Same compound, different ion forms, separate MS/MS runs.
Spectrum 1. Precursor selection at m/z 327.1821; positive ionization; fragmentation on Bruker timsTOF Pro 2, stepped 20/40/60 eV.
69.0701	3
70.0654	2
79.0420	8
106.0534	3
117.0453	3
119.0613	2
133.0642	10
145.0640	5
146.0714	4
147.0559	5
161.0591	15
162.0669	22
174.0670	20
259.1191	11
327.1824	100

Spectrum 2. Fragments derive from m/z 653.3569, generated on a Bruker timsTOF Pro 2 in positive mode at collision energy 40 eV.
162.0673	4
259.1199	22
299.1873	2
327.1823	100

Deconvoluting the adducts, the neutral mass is 326.1748 from 327.1821 as [M+H]+, 326.1748 from 653.3569 as [2M+H]+.
{"formula": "C18H22N4O2", "fragments": "from the [M+H]+ precursor, 259.1191 C13H15N4O2+, 174.0670 C9H8N3O+, 162.0669 C8H8N3O+, 133.0642 C9H9O+, 79.0420 C5H5N+", "smiles": "CC(C1CC1)N(C(=O)COc1cccc(-n2cncn2)c1)C1CC1"}
